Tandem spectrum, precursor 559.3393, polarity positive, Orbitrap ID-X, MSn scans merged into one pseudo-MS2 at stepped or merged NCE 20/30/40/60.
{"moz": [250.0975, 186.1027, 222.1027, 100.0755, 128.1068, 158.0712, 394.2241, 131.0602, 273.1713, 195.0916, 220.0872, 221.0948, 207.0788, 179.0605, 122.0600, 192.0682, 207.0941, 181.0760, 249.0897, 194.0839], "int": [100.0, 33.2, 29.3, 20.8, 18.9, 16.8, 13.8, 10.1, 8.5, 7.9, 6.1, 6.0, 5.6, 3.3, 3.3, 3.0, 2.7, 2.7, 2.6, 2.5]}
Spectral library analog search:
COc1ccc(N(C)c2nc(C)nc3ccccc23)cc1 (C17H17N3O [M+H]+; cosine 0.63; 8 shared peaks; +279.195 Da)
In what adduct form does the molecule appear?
[M+H]+
Exact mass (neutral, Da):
558.3318
Predicted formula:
C32H42N6O3
Give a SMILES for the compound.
Cc1ccc(CCCO)c(NCc2ccc3nc(NCCCN4CCOCC4)n(Cc4nc(C)ccc4O)c3c2)c1
